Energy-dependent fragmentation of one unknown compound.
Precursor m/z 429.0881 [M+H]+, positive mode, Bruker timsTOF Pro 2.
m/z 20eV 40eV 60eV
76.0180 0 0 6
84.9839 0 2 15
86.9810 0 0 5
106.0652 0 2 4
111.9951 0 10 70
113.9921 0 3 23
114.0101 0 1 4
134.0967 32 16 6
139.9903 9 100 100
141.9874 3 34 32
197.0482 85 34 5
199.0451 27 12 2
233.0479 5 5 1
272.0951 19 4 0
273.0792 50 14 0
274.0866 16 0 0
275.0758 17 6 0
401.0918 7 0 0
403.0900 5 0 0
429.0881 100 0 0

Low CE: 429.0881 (C21H19Cl2N4O2+) most intense. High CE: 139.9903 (C6H3ClNO+) most intense.
1. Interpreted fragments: 273.0792 C15H14ClN2O+; 272.0951 C15H15ClN3+; 197.0482 C9H10ClN2O+; 139.9903 C6H3ClNO+; 134.0967 C9H12N+; 111.9951 C5H3ClN+
2. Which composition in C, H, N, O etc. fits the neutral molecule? C21H18Cl2N4O2
3. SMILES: CC(CN(C(=O)c1ccncc1Cl)c1ccccc1)NC(=O)c1ccncc1Cl
